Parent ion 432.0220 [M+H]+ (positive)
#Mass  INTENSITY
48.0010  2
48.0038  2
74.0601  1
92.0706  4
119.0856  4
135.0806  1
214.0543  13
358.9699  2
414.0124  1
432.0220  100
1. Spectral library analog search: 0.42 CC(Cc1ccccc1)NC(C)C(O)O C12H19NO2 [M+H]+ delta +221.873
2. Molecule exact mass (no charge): 431.0142
3. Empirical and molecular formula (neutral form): C15H15FIN3O3
4. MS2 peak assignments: 214.0543 C12H7FN2O+, 92.0706 C3H10NO2+
5. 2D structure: OC(CO)CNC(=O)c1ccncc1Nc1ccc(I)cc1F
6. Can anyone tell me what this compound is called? Pimasertib
7. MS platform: Orbitrap ID-X
8. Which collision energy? 20% (normalized)
